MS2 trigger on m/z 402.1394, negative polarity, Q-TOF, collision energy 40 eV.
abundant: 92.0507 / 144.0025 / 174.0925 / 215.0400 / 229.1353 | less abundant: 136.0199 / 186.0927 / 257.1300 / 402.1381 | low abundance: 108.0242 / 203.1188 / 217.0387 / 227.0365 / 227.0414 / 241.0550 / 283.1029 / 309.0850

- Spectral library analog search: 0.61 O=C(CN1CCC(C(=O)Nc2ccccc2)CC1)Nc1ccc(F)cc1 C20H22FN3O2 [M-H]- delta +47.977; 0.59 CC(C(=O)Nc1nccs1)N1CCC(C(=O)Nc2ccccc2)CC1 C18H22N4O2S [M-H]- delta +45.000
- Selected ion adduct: [M-H]-
- Formulas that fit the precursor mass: C21H23ClFN3O2 (+1.0 ppm), C10H22F5N5O6 (-5.8 ppm), C22H26FNOS2 (+6.7 ppm), C11H27ClFN9S2 (-9.1 ppm); 126 CHNOPSFCl formulas within 10 ppm
- Which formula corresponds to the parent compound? C21H23ClFN3O2
- Precursor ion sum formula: C21H22ClFN3O2-
- Suggested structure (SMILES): CC(C(=O)Nc1ccc(F)cc1Cl)N1CCC(C(=O)Nc2ccccc2)CC1
- Proposed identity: 1-{1-[(2-chloro-4-fluorophenyl)carbamoyl]ethyl}-N-phenylpiperidine-4-carboxamide
